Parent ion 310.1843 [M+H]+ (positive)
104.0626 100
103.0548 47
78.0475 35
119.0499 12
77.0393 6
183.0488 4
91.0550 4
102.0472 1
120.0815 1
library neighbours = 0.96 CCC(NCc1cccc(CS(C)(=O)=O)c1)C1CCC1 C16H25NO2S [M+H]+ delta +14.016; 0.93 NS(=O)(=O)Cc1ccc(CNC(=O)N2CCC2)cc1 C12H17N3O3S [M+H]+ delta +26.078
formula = C17H27NO2S
precursor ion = C17H28NO2S+
diagnostic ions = 91.0550 = benzyl/tropylium; 77.0393 = phenyl
smiles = CC1CC(C)(C)CC1NCc1cccc(CS(C)(=O)=O)c1
instrument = Bruker timsTOF Pro 2
collision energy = 60 eV
ccs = 174.1
